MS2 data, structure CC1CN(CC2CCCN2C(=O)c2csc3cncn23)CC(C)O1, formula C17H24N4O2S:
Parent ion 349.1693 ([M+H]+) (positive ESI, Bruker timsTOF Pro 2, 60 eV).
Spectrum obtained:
82.065|12
84.081|7
92.050|19
93.057|9
95.990|28
96.081|5
97.088|5
121.076|7
123.002|100
136.076|9
137.017|5
150.997|73
164.029|6
234.070|11
CCS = 187.6
